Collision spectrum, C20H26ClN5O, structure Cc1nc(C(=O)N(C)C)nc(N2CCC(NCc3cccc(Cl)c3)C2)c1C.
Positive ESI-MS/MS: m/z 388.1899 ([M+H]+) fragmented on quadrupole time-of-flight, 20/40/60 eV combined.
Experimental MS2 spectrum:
125.016 24 C7H6Cl+
134.073 3
146.072 2
161.087 3
162.091 13
174.104 8
207.125 2 C10H15N4O+
219.125 7 C11H15N4O+
235.144 6
247.156 11
287.107 8 C15H16ClN4+
315.138 2 C17H20ClN4+
360.160 2 C18H23ClN5O+
388.192 100 C20H27ClN5O+
CCS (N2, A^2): 184.0
